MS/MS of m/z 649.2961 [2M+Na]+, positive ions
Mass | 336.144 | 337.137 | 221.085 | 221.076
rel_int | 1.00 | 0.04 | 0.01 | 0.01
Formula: C16H19N5O2
Fragments: 336.144 C16H19N5NaO2+
Instrument: Bruker timsTOF Pro 2
Collision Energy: stepped 20/40/60 eV
Ccs: 239.1
